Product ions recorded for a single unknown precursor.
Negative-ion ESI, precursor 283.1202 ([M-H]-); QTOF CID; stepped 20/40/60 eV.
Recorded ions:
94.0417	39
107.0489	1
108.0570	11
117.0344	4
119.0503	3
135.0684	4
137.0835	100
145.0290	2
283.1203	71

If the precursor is [M-H]-, then M = 283.1202 + 1.0073 = 284.1275 Da.
Exam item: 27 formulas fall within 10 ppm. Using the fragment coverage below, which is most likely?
C15H16N4O2 +0.5 ppm, 100%
C8H16N10S -1.9 ppm, 100%
C10H17ClN8 +3.5 ppm, 100%
While C15H16N4O2 and C8H16N10S explain an equal share of the peaks, the assignment goes to C15H16N4O2 (+0.5 ppm, RDBE 10).
MS2 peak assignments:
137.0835 C6H9N4-, loss of C9H6O2
135.0684 C6H7N4-, loss of C9H8O2
117.0344 C8H5O-, loss of C7H10N4O
108.0570 C5H6N3-, loss of C10H9NO2
94.0417 C4H4N3-, loss of C11H11NO2
Bond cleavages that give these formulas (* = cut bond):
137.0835 *N1CCC(c2nnc[nH]2)C1
135.0684 *N1CCC(c2nnc[nH]2)C1
117.0344 *C1Cc2ccccc2O1
Record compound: 3-[1-(2,3-dihydro-1-benzofuran-2-carbonyl)pyrrolidin-3-yl]-4H-1,2,4-triazole [C15H16N4O2] O=C(C1Cc2ccccc2O1)N1CCC(c2nnc[nH]2)C1
Any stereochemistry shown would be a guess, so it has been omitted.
